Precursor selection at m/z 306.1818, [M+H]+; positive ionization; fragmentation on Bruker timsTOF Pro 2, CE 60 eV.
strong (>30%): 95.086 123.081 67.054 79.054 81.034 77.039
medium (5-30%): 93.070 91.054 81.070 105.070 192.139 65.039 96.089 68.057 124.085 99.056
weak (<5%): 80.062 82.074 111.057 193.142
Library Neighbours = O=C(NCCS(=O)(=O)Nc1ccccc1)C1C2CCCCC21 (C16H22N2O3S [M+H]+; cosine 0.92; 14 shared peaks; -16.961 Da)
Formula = C16H23N3O3
Fragments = 123.081 C8H11O+; 95.086 C7H11+; 93.070 C7H9+; 91.054 C7H7+; 81.034 C5H5O+; 79.054 C6H7+; 77.039 C6H5+; 67.054 C5H7+
Smiles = O(c1cnn(C)c1)C1COCC1NC(=O)C=C1CCCCC1
